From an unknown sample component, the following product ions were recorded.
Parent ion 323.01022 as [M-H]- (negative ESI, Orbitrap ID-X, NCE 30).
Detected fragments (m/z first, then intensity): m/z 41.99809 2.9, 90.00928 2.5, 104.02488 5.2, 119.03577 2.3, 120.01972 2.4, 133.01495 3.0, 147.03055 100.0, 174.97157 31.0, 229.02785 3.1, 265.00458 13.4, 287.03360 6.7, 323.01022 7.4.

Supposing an [M-H]- ion, M works out to 323.01022 + 1.0073 = 324.0175 Da.
There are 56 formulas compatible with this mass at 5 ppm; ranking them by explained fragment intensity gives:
C13H10Cl2N4O2 -1.8 ppm, 100%
C8H7ClF2N6O4 -3.2 ppm, 100%
C12H10ClN4O3P -1.3 ppm, 96%
Rather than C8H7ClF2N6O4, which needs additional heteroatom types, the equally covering C13H10Cl2N4O2 is selected (-1.8 ppm, RDBE 10).
Explaining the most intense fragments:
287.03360 C13H8ClN4O2-, loss of hydrogen chloride (ClH)
265.00458 C11H7Cl2N4-, loss of C2H2O2
174.97157 C7H5Cl2O-, loss of C6H4N4O
147.03055 C6H3N4O-, loss of C7H6Cl2O
104.02488 C5H2N3-, loss of C8H7Cl2NO2
Identified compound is N-(4-cyano-1H-pyrazol-5-yl)-2-(2,4-dichloro-6-methylphenoxy)acetamide; C13H10Cl2N4O2; Cc1cc(Cl)cc(Cl)c1OCC(=O)Nc1[nH]ncc1C#N
